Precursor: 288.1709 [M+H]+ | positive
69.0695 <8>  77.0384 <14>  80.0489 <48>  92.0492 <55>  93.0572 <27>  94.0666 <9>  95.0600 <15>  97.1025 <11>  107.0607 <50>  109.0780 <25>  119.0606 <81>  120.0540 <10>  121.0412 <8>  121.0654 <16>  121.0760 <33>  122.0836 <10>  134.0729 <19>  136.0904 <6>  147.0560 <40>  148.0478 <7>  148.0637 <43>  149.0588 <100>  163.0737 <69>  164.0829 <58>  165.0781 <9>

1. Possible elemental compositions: C16H21N3O2 (+0.9 ppm), C11H22ClN7 (+3.8 ppm), C10H23F2N3O4 (-7.1 ppm), C14H20F3N3 (+9.4 ppm); 14 CHNOPSFCl formulas within 10 ppm
2. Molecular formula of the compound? C16H21N3O2
3. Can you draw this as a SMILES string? Cn1c(=O)[nH]c2ccc(NC(=O)C3CCCCCC3)cc21
4. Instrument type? Bruker timsTOF Pro 2
5. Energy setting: 60 eV
6. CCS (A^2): 175.1
